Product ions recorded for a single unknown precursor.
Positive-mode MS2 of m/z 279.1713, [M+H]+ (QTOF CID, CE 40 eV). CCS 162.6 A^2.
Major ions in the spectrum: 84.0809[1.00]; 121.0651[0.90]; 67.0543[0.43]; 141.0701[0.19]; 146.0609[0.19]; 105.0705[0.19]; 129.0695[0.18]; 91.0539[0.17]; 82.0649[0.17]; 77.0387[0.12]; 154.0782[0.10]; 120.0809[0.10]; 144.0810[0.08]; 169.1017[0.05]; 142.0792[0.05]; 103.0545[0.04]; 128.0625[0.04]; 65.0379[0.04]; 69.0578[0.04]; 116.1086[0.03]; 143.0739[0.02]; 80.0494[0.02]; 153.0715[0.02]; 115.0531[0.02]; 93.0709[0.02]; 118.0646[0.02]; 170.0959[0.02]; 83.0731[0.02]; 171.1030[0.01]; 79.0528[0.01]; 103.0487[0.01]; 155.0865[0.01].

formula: C15H22N2O3
smiles: COC1(CNC(=O)NCc2cccc(CO)c2)CCC1
